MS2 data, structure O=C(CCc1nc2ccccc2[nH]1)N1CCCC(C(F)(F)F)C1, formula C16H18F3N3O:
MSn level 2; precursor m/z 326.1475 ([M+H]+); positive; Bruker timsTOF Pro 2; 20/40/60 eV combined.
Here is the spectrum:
173.072/100 C10H9N2O+
131.061/59 C8H7N2+
326.148/54 C16H19F3N3O+
145.077/19 C9H9N2+
154.084/5 C6H11F3N+
104.050/4 C7H6N+
92.050/4 C6H6N+
Collision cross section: 171.7
